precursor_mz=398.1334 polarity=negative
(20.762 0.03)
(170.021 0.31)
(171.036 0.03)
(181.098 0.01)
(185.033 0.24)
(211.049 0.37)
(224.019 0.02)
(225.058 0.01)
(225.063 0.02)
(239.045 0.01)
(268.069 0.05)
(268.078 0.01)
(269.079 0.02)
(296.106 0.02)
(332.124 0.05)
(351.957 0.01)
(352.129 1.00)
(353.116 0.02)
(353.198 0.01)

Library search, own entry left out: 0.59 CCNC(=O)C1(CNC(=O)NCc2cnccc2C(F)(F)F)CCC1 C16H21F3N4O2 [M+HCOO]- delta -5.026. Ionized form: [M+HCOO]-. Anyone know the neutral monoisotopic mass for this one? 353.1351. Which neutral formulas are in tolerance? C12H24N3O7P (0.0 ppm), C17H18F3N3O2 (+0.2 ppm), C9H23ClF3N7S (-6.9 ppm), C14H22F3N3O2S (-9.3 ppm); 65 CHNOPSFCl formulas within 10 ppm. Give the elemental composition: C17H18F3N3O2. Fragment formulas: 352.129 C17H17F3N3O2-; 211.049 C10H6F3N2-; 185.033 C8H4F3N2-. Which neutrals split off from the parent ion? CH2O2 (formic acid from the adduct) to 352.129. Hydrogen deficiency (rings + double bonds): 9. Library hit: 4-{[1-(oxan-4-yl)-2-oxopyrrolidin-3-yl]amino}-2-(trifluoromethyl)benzonitrile. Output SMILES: c1c(NC2CCN(C3CCOCC3)C2=O)ccc(C#N)c1C(F)(F)F. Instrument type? Bruker timsTOF Pro 2. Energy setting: 40 eV. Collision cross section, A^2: 259.4.
